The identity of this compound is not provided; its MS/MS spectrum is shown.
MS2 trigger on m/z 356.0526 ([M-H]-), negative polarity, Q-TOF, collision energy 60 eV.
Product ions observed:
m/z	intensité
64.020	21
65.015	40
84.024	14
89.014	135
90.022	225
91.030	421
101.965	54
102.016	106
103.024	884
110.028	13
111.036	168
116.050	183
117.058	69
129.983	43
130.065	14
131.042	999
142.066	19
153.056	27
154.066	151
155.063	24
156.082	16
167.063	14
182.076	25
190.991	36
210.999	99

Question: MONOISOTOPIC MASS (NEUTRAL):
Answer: 357.0595
Question: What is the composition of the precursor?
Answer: C14H12F2N3O4S-
Question: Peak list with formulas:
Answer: 131.042 C5H5F2N2-; 117.058 C8H7N-; 116.050 C8H6N-; 111.036 C5H4FN2-; 91.030 C5H3N2-; 90.022 C5H2N2-; 89.014 C5HN2-; 65.015 C3HN2-
Question: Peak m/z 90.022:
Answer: C5H2N2-
Question: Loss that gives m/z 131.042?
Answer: C9H7NO4S
Question: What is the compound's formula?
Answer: C14H13F2N3O4S
Question: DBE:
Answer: 9
Question: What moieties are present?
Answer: carboxylic acid; aniline nitrogen; sulfonamide; benzene ring; pyrazole
Question: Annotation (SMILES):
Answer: c12cccc(C(=O)O)c1N(S(=O)(=O)c1cnn(CC(F)F)c1)CC2
